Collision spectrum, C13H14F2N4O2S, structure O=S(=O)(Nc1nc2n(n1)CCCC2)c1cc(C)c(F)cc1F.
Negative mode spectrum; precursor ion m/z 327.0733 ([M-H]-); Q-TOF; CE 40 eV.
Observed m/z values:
279.038 100
127.036 73
107.030 25
215.074 19
266.028 13
228.024 6
307.067 6
190.998 6
137.084 3
150.035 3
238.009 2
134.041 2
148.044 2
219.057 2
CCS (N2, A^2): 253.7
